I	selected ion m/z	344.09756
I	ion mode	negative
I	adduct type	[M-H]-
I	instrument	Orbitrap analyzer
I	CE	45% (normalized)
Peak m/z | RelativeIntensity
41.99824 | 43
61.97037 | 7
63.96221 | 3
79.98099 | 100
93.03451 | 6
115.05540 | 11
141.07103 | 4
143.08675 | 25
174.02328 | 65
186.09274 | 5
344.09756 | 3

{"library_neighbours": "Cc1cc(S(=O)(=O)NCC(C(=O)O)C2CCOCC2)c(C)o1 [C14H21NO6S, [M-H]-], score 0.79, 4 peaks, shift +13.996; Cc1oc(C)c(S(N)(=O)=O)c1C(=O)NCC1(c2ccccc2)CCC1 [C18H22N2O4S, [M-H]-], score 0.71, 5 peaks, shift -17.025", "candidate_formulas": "C15H20FNO5S (+0.6 ppm), C11H25ClN3O3PS (+1.6 ppm), C9H18F6N3O2P (+2.2 ppm), C16H22ClFNO2P (-3.6 ppm), C18H19NO4S (+3.9 ppm); 38 CHNOPSFCl formulas within 5 ppm", "formula": "C18H19NO4S", "precursor_ion": "C18H18NO4S-", "rdbe": "10", "groups": "amide, sulfonamide, benzene ring, furan", "smiles": "Cc1cc(S(=O)(=O)NC(=O)C2CC23CCc2ccccc23)c(C)o1"}
